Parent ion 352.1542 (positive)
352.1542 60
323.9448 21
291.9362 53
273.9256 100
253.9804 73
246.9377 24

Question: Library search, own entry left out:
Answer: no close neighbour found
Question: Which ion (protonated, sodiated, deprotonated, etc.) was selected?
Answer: [M+H]+
Question: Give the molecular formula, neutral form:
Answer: C14H21N7O2S
Question: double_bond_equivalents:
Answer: 8
Question: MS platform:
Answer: Orbitrap ID-X
Question: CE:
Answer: NCE 20
